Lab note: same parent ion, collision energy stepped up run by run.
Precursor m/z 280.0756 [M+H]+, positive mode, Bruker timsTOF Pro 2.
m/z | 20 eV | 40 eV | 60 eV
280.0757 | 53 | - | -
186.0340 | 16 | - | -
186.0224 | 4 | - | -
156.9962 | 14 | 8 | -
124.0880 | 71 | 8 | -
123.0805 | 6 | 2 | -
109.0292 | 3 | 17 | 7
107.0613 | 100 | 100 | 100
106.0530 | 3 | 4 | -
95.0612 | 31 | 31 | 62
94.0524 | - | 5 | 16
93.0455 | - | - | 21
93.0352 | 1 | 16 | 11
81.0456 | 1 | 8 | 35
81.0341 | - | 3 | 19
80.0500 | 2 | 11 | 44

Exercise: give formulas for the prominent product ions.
186.0340 C6H8N3O2S+; 156.9962 C6H5O3S+; 124.0880 C6H10N3+; 107.0613 C6H7N2+; 95.0612 C5H7N2+; 94.0524 C5H6N2+; 93.0455 C5H5N2+; 93.0352 C6H5O+
Molecular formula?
C12H13N3O3S
Any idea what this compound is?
2-{[3-(1H-pyrazol-3-yl)azetidin-1-yl]sulfonyl}phenol
Canonical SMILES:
O=S(=O)(c1ccccc1O)N1CC(c2cc[nH]n2)C1
